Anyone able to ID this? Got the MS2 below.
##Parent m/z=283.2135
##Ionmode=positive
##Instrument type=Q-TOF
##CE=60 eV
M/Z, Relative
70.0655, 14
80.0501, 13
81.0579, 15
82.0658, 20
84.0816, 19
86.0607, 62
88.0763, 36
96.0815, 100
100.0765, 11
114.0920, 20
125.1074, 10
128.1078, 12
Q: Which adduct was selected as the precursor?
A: [M+H]+
Q: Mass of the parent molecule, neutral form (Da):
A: 282.2056
Q: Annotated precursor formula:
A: C14H27N4O2+
Q: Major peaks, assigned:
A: 114.0920 C6H12NO+; 96.0815 C6H10N+; 88.0763 C4H10NO+; 86.0607 C4H8NO+; 84.0816 C5H10N+; 82.0658 C5H8N+; 81.0579 C5H7N+; 70.0655 C4H8N+
Q: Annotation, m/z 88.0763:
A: C4H10NO+
Q: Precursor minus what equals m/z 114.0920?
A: C8H15N3O
Q: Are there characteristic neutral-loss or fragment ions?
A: 70.0655 = pyrrolinium (proline/pyrrolidine immonium)
Q: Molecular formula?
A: C14H26N4O2
Q: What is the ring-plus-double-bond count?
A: 4
Q: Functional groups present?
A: alcohol, tertiary amine, pyrrolidine
Q: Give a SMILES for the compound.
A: CC(C)c1nnc(CN2CCC(N(C)CCO)C2C)o1
